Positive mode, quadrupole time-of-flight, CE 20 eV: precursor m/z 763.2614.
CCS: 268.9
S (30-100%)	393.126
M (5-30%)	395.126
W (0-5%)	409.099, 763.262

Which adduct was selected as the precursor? [2M+Na]+. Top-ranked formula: C20H22N2O3S. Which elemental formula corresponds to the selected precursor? C40H44N4NaO6S2+.
